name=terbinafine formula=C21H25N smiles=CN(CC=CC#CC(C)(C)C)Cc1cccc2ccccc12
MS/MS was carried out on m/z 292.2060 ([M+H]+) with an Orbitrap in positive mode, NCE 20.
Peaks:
```text
  292.2057 (17) <C21H26N+>
  205.1008 (2) <C16H13+>
  170.0961 (4) <C12H12N+>
  150.1272 (2) <C10H16N+>
  141.0693 (100) <C11H9+>
  93.0694 (12) <C7H9+>
  44.0492 (3) <C2H6N+>
```
